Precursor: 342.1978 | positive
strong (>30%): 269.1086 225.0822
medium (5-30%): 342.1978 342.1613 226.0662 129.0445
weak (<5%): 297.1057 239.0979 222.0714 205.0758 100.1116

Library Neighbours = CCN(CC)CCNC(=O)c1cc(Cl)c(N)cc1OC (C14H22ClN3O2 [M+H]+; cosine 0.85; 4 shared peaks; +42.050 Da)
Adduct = [M+H]+
Neutral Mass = 341.1903
Candidate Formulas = C20H24FN3O (+0.5 ppm), C11H27N5O7 (-1.5 ppm), C23H23N3 (+3.9 ppm), C12H31N5O2S2 (-4.1 ppm), C15H24F5N3 (+4.4 ppm); 16 CHNOPSFCl formulas within 5 ppm
Formula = C20H24FN3O
Fragments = 269.1086 C16H14FN2O+, 226.0662 C14H9FNO+, 225.0822 C14H10FN2+
Smiles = c1ccc2c(c1)C(=O)N(CCN(CC)CC)C(c1cccc(F)c1)N2
Instrument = Orbitrap ID-X
Collision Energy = NCE 20/30/60 merged
